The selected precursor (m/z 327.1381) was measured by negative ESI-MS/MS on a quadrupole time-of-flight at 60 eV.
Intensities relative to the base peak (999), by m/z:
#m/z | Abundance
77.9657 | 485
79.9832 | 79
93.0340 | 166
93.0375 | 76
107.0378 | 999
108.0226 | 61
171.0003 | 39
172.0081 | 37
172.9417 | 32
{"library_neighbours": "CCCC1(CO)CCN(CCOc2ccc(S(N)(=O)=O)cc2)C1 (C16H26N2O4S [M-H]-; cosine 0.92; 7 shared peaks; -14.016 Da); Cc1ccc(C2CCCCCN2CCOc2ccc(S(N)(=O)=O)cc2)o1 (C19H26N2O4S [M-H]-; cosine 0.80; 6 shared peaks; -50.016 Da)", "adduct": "[M-H]-", "candidate_formulas": "C15H24N2O4S (-0.9 ppm), C17H25ClO4 (+3.8 ppm), C14H27F2O2PS (+5.0 ppm); 50 CHNOPSFCl formulas within 10 ppm", "formula": "C15H24N2O4S", "rdbe": "5", "smiles": "NS(=O)(=O)c1ccc(OCCNC2(CCO)CCCC2)cc1", "name": "4-(2-{[1-(2-hydroxyethyl)cyclopentyl]amino}ethoxy)benzene-1-sulfonamide"}
